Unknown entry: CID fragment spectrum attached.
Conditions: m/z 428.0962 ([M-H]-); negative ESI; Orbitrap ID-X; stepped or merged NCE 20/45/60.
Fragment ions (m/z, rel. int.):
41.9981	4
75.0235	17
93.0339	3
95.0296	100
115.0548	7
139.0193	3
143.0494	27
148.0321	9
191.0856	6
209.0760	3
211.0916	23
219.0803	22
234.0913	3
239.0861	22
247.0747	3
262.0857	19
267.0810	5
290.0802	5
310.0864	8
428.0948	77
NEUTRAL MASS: 429.1046
PRECURSOR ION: C22H19FNO5S-
FRAGMENTS: 211.0916 C15H12F-; 143.0494 C10H7O-; 95.0296 C6H4F-
DIAGNOSTIC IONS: 41.9981 = cyanate
FORMULA: C22H20FNO5S
GROUPS: lactam, sulfone, ketone, benzene ring, aryl fluoride
SMILES: c1cc(C(O)=C2C(=O)C(=O)N(C3CCS(=O)(=O)C3)C2c2ccccc2F)ccc1C
